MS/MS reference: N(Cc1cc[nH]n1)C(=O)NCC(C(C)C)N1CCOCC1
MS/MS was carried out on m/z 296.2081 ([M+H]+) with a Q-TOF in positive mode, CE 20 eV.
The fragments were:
strong (>30%): 199.1446 [C10H19N2O2+] 209.1403 [C10H17N4O+] 296.2082 [C14H26N5O2+]
medium (5-30%): 98.0713 [C4H8N3+] 173.1652 [C9H21N2O+]
weak (<5%): 81.0445 [C4H5N2+] 124.0512 [C5H6N3O+]
CCS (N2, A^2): 169.3
